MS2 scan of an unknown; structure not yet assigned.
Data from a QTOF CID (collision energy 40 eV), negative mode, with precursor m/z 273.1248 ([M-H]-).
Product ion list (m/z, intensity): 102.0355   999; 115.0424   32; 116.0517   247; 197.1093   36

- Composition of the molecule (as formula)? C15H18N2O3
- Output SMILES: COCC1(C(=O)O)CCCN1Cc1ccc(C#N)cc1
